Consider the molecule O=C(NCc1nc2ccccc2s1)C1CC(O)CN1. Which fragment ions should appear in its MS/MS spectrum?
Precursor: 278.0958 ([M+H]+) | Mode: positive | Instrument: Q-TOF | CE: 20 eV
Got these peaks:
peak 165.0490 100 [C8H9N2S+]
peak 86.0608 37 [C4H8NO+]
peak 278.0966 36 [C13H16N3O2S+]
peak 148.0226 15 [C8H6NS+]
peak 260.0862 4 [C13H14N3OS+]
peak 163.0337 4 [C8H7N2S+]
CCS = 159.7
